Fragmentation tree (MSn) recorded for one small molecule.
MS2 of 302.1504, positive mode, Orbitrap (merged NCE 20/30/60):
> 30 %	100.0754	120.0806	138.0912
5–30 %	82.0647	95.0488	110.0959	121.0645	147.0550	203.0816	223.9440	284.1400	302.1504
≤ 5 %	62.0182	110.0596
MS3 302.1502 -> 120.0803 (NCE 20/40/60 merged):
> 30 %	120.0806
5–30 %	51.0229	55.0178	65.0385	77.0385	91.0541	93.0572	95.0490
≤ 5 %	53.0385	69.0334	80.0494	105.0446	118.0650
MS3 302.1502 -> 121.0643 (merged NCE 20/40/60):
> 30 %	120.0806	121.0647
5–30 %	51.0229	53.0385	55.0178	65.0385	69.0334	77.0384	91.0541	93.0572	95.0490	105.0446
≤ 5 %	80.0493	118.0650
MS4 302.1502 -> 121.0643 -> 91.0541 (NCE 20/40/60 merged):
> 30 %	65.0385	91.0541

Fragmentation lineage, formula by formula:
C16H20N3O3+ -(C8H10N2O3)-> C8H10N+
C16H20N3O3+ -(C8H11N3O2)-> C8H9O+ -(CH2O)-> C7H7+
ADDUCT: [M+H]+
FORMULA: C16H19N3O3
NP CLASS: Alkaloids > Anthranilic acid alkaloids
SMILES: O=C(CC1NCCCC1O)Cn1cnc2ccccc2c1=O
NAME: Febrifugine
